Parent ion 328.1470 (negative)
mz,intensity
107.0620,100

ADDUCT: [M-H]-
NEUTRAL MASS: 329.1540
FORMULA: C18H20FN3O2
SMILES: c1cnc(C)cc1NC(=O)NCC1CCOC1c1ccc(F)cc1
INSTRUMENT: Bruker timsTOF Pro 2
COLLISION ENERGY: 40 eV
CCS: 182.5
